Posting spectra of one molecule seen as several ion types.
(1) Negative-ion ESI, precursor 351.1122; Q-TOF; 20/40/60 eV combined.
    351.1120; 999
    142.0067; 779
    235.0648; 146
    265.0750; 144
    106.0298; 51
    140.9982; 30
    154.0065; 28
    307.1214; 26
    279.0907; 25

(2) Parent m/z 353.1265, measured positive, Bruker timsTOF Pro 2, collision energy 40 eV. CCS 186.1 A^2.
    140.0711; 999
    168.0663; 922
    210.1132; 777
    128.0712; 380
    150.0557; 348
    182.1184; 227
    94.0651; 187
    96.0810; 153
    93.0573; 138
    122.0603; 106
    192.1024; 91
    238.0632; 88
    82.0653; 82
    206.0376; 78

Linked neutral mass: 352.1195 from 351.1122 as [M-H]-; 352.1192 from 353.1265 as [M+H]+
- Formula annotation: C17H21ClN2O4
- Identify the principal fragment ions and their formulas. from the [M+H]+ precursor, 210.1132 C11H16NO3+, 168.0663 C8H10NO3+, 150.0557 C8H8NO2+, 140.0711 C7H10NO2+, 128.0712 C6H10NO2+
- SMILES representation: Oc1ccc(Cl)cc1NC(=O)C1CCN(C2CC(C)OC2=O)CC1
